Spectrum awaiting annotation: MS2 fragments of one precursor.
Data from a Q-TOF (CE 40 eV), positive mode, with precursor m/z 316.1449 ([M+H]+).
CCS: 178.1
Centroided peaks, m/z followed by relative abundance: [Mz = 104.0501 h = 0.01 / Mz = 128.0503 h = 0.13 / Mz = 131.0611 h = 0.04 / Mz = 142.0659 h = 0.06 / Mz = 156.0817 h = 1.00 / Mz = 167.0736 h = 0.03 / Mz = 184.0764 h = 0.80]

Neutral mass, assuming [M+H]+: 316.1449 - 1.0073 = 315.1376 Da.
Q: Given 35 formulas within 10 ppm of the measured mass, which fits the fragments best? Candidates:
C20H17N3O +1.5 ppm, 100%
C17H18FN3O2 -2.2 ppm, 100%
C10H15F2N9O +2.7 ppm, 100%
C17H21N3OS -9.2 ppm, 100%
Rather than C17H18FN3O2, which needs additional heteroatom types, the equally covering C20H17N3O is selected (+1.5 ppm, RDBE 14).
Fragment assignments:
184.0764 C12H10NO+, loss of C8H8N2
156.0817 C11H10N+, loss of C9H8N2O
142.0659 C10H8N+, loss of C10H10N2O
131.0611 C8H7N2+, loss of C12H11NO
128.0503 C9H6N+, loss of C11H12N2O
These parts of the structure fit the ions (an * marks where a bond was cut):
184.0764 *C(=O)CCc1ccc2ccccc2n1
156.0817 *CCc1ccc2ccccc2n1
142.0659 *Cc1ccc2ccccc2n1
131.0611 *Nc1cccc2cc[nH]c12
So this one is N-(1H-indol-7-yl)-3-(quinolin-2-yl)propanamide, C20H17N3O, with SMILES O=C(CCc1ccc2ccccc2n1)Nc1cccc2cc[nH]c12.
